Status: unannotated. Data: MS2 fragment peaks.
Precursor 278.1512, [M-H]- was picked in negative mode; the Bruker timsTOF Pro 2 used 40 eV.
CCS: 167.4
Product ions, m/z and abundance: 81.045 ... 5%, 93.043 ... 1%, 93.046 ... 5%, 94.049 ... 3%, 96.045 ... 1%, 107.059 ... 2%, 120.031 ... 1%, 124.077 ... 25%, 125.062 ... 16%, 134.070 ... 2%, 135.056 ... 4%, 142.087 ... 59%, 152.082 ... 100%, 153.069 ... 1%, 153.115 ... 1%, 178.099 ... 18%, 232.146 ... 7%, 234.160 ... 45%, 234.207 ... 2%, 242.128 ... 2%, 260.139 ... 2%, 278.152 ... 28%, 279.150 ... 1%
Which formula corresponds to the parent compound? C14H21N3O3. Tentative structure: C(=O)(CCc1ccn(C)n1)NC1CCC(C(=O)O)CC1.
